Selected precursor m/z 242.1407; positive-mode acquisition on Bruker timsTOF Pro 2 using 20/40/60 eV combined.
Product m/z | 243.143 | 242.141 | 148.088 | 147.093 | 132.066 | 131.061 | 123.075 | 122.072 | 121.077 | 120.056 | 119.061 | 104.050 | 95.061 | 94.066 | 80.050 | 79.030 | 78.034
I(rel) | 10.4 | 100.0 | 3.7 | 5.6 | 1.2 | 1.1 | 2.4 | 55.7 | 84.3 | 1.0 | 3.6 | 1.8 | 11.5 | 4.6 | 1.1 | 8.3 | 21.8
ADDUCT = [M+H]+
FORMULA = C13H15N5
SMILES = c1ccc(N2CCN(c3cnccn3)CC2)nc1
